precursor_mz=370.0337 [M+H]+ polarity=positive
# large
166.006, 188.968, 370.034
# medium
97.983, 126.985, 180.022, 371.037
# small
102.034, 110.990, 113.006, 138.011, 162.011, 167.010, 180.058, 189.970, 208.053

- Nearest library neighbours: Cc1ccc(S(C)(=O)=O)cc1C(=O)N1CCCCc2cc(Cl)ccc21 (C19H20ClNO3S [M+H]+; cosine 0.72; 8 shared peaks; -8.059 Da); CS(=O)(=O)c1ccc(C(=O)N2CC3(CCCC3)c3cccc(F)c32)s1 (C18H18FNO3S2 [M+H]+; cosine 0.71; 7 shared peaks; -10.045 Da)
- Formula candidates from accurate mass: C16H16ClNO3S2 (+1.1 ppm), C12H12ClF3N3O3P (+2.0 ppm), C9H14Cl2N7O3P (-2.3 ppm), C19H6F3NO4 (+4.1 ppm), C8H17ClFN3O6S2 (+8.9 ppm); 152 CHNOPSFCl formulas within 10 ppm
- Molecular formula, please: C16H16ClNO3S2
- Formula, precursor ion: C16H17ClNO3S2+
- Identify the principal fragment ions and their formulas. 208.053 C11H11ClNO+; 188.968 C6H5O3S2+; 180.058 C10H11ClN+; 180.022 C9H7ClNO+; 166.006 C8H5ClNO+; 138.011 C7H5ClN+; 110.990 C5H3OS+; 102.034 C7H4N+
- Functional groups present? amide, sulfone, benzene ring, thiophene, aryl chloride
- Structure, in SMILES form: CS(=O)(=O)c1ccc(C(=O)N2CCCCc3cc(Cl)ccc32)s1
- Instrument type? Bruker timsTOF Pro 2
- Collision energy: 20/40/60 eV combined
- CCS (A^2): 182.6
